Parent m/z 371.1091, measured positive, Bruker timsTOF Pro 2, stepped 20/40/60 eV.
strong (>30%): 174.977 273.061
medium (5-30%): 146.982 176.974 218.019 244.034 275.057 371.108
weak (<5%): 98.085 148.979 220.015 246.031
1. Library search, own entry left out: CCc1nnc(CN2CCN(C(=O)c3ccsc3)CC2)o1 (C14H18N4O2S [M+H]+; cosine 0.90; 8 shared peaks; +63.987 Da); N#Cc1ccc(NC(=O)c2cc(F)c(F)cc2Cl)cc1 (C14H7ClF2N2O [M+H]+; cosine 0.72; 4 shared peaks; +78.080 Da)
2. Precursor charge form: [M+H]+
3. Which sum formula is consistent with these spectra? C16H17ClF2N4O2
4. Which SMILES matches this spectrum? CCc1nc(CN2CCN(C(=O)c3cc(F)c(F)cc3Cl)CC2)no1
5. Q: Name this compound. 1-(2-chloro-4,5-difluorobenzoyl)-4-[(5-ethyl-1,2,4-oxadiazol-3-yl)methyl]piperazine
